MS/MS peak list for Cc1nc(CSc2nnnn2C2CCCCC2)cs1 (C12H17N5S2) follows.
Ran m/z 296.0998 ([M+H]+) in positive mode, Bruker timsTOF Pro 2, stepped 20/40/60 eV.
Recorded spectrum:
143.994/100
112.022/69
296.100/26
70.995/26
102.967/25
214.022/17
76.952/13
100.022/7
114.018/4
157.002/4
